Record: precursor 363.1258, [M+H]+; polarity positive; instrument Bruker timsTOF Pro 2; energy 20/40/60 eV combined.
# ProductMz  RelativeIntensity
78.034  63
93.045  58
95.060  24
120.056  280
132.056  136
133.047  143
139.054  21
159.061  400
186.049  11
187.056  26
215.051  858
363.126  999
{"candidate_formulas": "C20H15FN4O2 (+1.7 ppm), C16H20F2O7 (+2.2 ppm), C12H25ClFN2O5P (+3.2 ppm), C20H24ClO2P (-4.8 ppm), C18H23N2O2PS (-9.0 ppm); 111 CHNOPSFCl formulas within 10 ppm", "formula": "C20H15FN4O2", "fragments": "215.051 C13H8FO2+, 159.061 C11H8F+, 120.056 C6H6N3+", "name": "4-(4-fluorophenoxy)-N-({[1,2,4]triazolo[4,3-a]pyridin-3-yl}methyl)benzamide", "smiles": "O=C(NCc1nnc2ccccn12)c1ccc(Oc2ccc(F)cc2)cc1"}
